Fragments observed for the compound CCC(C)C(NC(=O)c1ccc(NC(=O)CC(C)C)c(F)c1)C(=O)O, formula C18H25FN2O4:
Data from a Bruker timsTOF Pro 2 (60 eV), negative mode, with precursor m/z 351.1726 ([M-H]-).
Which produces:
strong (>30%): 131.0378 [C8H5NO-] 158.0611 [C10H8NO-] 174.0925 [C11H12NO-] 91.0190
medium (5-30%): 118.0295 [C7H4NO-] 132.0452 [C8H6NO-] 159.0686 [C10H9NO-]
weak (<5%): 148.0771 120.0453 [C7H6NO-] 102.0349 89.0265 90.0350 [C6H4N-]
Collision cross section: 198.9
